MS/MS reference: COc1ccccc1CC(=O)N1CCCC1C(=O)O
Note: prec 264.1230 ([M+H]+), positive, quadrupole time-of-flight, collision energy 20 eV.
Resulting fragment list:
116.071 (Intensität 1.00) C5H10NO2+
121.065 (Intensität 0.82) C8H9O+
264.124 (Intensität 0.24) C14H18NO4+
91.055 (Intensität 0.07) C7H7+
70.067 (Intensität 0.07) C4H8N+
218.118 (Intensität 0.02) C13H16NO2+
Ion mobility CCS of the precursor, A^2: 156.9
